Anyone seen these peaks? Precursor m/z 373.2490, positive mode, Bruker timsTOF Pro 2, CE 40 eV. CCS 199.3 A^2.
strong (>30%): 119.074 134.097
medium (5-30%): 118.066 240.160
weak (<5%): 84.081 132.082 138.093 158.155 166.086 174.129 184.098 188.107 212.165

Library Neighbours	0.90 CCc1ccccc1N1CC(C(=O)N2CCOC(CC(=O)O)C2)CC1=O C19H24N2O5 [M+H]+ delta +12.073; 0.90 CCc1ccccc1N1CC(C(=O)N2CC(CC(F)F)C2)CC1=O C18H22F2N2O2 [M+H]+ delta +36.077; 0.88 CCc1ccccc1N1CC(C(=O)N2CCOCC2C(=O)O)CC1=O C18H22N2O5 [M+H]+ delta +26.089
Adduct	[M+H]+
Formula	C22H32N2O3
Diagnostic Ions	84.081 = tetrahydropyridinium (piperidine type)
Groups	amide; lactam; benzene ring; piperidine
Name	1-(2-ethylphenyl)-4-[4-(2-methylpropoxy)piperidine-1-carbonyl]pyrrolidin-2-one
Smiles	CCc1ccccc1N1CC(C(=O)N2CCC(OCC(C)C)CC2)CC1=O
